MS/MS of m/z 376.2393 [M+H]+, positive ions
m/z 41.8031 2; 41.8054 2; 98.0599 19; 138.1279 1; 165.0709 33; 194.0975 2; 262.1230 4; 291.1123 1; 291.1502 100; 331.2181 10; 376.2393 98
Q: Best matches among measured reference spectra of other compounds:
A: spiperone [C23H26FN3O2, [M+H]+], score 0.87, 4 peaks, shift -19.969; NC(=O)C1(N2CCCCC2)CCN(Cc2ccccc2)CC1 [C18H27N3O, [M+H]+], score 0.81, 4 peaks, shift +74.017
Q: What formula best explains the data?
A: C21H30FN3O2
Q: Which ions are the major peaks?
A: 331.2181 C20H28FN2O+, 291.1502 C16H20FN2O2+, 165.0709 C10H10FO+, 98.0599 C5H8NO+
Q: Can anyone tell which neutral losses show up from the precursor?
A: CH3NO (formamide (or NH3 + CO)) to 331.2181; C5H11N (piperidine) to 291.1502
Q: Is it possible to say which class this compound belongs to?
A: Carbonyl compounds
Q: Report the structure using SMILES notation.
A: C1CN(CCCC(=O)c2ccc(F)cc2)CCC1(C(N)=O)N1CCCCC1
Q: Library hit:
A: Pipamperone
Q: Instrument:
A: Orbitrap ID-X
Q: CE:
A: NCE 20%
